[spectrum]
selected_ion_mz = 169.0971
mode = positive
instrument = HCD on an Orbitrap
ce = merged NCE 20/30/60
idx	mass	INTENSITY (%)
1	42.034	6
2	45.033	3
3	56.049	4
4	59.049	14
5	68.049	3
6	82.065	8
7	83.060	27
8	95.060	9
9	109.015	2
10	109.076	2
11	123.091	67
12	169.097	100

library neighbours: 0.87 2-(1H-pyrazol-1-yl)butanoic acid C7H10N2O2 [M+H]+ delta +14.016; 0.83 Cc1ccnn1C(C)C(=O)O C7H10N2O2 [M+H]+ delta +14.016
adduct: [M+H]+
candidate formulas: C8H12N2O2 (-0.3 ppm)
formula: C8H12N2O2
precursor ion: C8H13N2O2+
fragments: 123.091 C7H11N2+, 95.060 C5H7N2+, 83.060 C4H7N2+, 59.049 C3H7O+
smiles: Cn1cc(C(C)(C)C(=O)O)cn1
name: 2-methyl-2-(1-methyl-1H-pyrazol-4-yl)propanoic acid
